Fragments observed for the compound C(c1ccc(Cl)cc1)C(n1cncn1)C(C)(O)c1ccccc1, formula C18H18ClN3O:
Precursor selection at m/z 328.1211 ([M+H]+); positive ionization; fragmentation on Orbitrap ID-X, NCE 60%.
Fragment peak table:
Faint: 105.0698 [C8H9+]
Moderate: 125.0152 [C7H6Cl+]
Intense: 70.0398 [C2H4N3+]
